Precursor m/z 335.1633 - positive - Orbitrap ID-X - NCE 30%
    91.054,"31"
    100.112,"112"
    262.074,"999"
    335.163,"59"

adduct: [M+H]+
candidate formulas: C17H23ClN4O (0.0 ppm), C9H25Cl2FN8 (-0.9 ppm), C12H20F2N6O3 (-1.4 ppm), C20H24F2S (-2.0 ppm), C15H27FN2OS2 (+3.4 ppm); 24 CHNOPSFCl formulas within 5 ppm
formula: C17H23ClN4O
fragments: 262.074 C13H13ClN3O+, 100.112 C6H14N+, 91.054 C7H7+
neutral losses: C4H11N (diethylamine) to 262.074
diagnostic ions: 91.054 = benzyl/tropylium
smiles: Clc1c(NCc2ccccc2)cnn(CCN(CC)CC)c1=O
